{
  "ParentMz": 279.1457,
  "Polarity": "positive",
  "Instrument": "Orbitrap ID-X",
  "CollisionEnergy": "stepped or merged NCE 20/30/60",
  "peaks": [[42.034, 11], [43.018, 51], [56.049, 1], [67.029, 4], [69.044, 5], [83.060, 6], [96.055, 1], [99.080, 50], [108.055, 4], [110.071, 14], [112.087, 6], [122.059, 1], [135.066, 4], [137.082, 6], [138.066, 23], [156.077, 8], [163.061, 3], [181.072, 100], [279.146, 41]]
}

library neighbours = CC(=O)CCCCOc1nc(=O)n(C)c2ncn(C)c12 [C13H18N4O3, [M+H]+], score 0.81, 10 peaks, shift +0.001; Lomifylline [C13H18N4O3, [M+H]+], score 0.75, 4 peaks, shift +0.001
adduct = [M+H]+
neutral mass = 278.1379
formula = C13H18N4O3
class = Organoheterocyclic compounds > Imidazopyrimidines > Purines and purine derivatives
name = pentoxifylline
smiles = CC(=O)CCCCn1c(=O)c2c(ncn2C)n(C)c1=O
